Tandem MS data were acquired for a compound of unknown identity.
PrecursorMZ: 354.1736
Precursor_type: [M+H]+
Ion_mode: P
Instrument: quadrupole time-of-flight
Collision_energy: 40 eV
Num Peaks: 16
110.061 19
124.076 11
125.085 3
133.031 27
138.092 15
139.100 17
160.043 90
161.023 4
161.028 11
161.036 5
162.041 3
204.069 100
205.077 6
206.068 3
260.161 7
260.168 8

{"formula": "C18H27NO4S", "smiles": "C1CC(CC(=O)NCCOc2ccc(C(C)(C)C)cc2)CS1(=O)=O"}
